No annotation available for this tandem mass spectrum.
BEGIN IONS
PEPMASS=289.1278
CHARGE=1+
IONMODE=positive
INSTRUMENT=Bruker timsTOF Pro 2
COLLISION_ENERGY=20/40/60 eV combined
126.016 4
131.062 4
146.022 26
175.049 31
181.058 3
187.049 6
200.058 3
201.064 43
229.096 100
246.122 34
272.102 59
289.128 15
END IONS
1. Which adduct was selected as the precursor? [M+H]+
2. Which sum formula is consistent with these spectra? C12H15F3N4O
3. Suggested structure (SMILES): NC(=O)N1CCCC(Nc2ccc(C(F)(F)F)cn2)C1
4. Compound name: 3-{[5-(trifluoromethyl)pyridin-2-yl]amino}piperidine-1-carboxamide
